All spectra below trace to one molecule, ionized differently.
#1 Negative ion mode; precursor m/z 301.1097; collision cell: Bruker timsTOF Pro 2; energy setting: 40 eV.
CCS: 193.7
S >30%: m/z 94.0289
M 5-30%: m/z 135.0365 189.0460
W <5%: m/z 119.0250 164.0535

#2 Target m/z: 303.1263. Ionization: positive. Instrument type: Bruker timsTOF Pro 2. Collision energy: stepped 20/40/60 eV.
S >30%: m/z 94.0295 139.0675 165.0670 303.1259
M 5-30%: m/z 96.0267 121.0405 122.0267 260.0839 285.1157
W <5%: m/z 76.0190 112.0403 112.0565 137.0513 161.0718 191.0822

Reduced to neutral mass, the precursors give 302.1170 from 301.1097 as [M-H]-, 302.1190 from 303.1263 as [M+H]+.
FORMULA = C15H15FN4O2
FRAGMENTS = from the [M-H]- precursor, 135.0365 C7H4FN2-, 119.0250 C6H3N2O-, 94.0289 C5H4NO-
SMILES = O=C(c1cc(O)ccn1)N1CCN(c2ccc(F)cn2)CC1
